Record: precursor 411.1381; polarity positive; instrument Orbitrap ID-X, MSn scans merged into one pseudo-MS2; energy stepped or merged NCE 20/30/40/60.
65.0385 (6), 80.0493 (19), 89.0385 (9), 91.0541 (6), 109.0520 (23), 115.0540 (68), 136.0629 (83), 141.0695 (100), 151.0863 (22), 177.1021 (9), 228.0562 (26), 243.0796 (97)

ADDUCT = [M+H]+
FORMULA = C22H22N2O4S
RDBE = 13
GROUPS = amide; methoxy; aniline nitrogen; sulfonamide; benzene ring
SMILES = COc1ccc(N2CCCS2(=O)=O)cc1NC(=O)Cc1cccc2ccccc12
